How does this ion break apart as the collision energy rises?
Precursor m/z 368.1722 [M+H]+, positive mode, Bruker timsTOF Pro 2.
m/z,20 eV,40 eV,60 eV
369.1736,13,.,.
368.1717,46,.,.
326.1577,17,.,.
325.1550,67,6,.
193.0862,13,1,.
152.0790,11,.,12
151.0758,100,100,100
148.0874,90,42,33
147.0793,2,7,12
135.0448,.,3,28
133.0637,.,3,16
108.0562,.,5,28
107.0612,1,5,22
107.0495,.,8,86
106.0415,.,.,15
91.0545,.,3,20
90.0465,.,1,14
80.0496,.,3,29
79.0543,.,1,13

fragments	193.0862 C11H13O3+; 151.0758 C9H11O2+; 147.0793 C10H11O+; 135.0448 C8H7O2+; 133.0637 C9H9O+; 107.0495 C7H7O+; 91.0545 C7H7+; 90.0465 C7H6+
formula	C19H21N5O3
smiles	COc1ccc(CCC(=O)Nc2cccc(-n3nnnc3C)c2)cc1OC
